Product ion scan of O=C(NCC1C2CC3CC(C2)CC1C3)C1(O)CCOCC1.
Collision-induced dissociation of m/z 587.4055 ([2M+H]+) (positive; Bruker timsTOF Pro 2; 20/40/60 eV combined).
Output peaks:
strong (>30%): 294.2068 [C17H28NO3+]
medium (5-30%): 246.1857 [C16H24NO+]
weak (<5%): 178.1603 [C12H20N+] 276.1959 [C17H26NO2+]
CCS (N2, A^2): 250.4
